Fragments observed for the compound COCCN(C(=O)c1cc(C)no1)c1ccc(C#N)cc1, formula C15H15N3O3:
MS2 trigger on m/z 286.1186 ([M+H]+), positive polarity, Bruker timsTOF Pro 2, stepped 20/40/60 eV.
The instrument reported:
above 30% of base peak: 82.029 145.077 254.093
5-30%: 110.024 128.049 173.071
below 5%: 91.053 102.034 104.048 118.067 143.061
